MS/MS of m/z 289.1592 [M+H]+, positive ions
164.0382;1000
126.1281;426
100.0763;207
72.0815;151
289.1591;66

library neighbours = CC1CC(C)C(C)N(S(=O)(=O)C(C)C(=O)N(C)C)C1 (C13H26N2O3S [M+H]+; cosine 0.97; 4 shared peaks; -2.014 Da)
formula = C13H24N2O3S
fragments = 164.0382 C5H10NO3S+, 126.1281 C8H16N+, 100.0763 C5H10NO+, 72.0815 C4H10N+
smiles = CC(C(=O)N(C)C)S(=O)(=O)N1CCC(CC2CC2)C1
instrument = Bruker timsTOF Pro 2
collision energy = 20 eV
